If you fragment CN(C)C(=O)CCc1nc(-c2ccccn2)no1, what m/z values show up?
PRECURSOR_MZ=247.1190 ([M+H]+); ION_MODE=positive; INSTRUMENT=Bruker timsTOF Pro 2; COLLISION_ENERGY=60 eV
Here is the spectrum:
mz,Relative
120.056,23
105.045,5
100.076,5
78.034,100
72.081,4
72.045,49
CCS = 156.1
